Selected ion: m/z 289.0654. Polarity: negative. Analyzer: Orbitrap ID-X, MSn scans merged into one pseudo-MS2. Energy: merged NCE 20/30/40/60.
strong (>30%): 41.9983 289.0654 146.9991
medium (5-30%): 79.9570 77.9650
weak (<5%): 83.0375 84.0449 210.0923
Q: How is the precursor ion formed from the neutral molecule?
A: [M-H]-
Q: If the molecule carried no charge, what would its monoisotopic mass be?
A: 290.0725
Q: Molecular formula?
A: C14H14N2O3S
Q: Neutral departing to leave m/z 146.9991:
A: C10H8N
Q: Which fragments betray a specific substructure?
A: 41.9983 = cyanate
Q: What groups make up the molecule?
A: amide, sulfonamide, benzene ring, pyridine
Q: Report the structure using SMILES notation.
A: O=C(NS(=O)(=O)Cc1cccc2cccnc12)C1CC1
